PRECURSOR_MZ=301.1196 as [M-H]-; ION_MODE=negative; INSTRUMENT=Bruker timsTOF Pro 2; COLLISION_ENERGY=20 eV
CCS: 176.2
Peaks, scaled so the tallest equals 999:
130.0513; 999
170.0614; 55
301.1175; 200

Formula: C16H18N2O4
Smiles: Cc1cccc2[nH]cc(CC(=O)N3CCOC(C(=O)O)C3)c12
Name: 4-[2-(4-methyl-1H-indol-3-yl)acetyl]morpholine-2-carboxylic acid
